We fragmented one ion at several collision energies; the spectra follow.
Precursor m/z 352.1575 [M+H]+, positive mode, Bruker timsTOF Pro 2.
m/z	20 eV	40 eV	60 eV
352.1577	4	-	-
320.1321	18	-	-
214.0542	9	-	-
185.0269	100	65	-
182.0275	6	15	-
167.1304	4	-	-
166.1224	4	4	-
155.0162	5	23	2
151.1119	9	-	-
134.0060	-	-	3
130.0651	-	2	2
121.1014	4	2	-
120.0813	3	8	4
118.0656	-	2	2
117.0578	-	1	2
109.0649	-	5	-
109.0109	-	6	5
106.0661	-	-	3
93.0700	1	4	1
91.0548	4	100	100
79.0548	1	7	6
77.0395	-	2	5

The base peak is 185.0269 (C8H9O3S+) when the collision energy is low and 91.0548 (C7H7+) when it is high.
Question: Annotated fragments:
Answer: 320.1321 C17H22NO3S+; 185.0269 C8H9O3S+; 182.0275 C8H8NO2S+; 155.0162 C7H7O2S+; 91.0548 C7H7+
Question: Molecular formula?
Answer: C18H25NO4S
Question: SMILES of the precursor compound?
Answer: COCc1ccccc1S(=O)(=O)N1CC2(CCOCC2)C1C1CC1
